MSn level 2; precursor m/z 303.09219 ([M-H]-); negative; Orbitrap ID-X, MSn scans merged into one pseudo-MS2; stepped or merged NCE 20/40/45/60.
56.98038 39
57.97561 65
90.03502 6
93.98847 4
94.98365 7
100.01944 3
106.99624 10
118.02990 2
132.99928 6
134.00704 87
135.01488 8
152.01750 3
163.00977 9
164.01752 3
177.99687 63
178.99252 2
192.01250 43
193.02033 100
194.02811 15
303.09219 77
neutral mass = 304.0994
candidate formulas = C14H16N4O2S (+0.2 ppm), C8H22Cl2N6S (-3.0 ppm), C11H14F2N4O4 (+3.8 ppm), C11H23ClFO4P (-3.9 ppm); 26 CHNOPSFCl formulas within 5 ppm
formula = C14H16N4O2S
fragments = 194.02811 C9H8NO2S-, 193.02033 C9H7NO2S-, 192.01250 C9H6NO2S-, 177.99687 C8H4NO2S-, 134.00704 C7H4NS-
smiles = COC(=O)c1cc2cc(CNCCn3ccnc3)sc2[nH]1
